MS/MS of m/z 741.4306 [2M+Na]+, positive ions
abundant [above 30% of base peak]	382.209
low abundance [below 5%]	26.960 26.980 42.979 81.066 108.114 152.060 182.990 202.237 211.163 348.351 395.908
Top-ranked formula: C20H29N3O3. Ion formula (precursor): C40H58N6NaO6+. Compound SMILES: CC(C)CC1CC(NC(=O)Nc2cccc(C(=O)NC3CC3)c2)CCO1. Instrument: Bruker timsTOF Pro 2. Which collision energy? 40 eV. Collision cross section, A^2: 277.2.
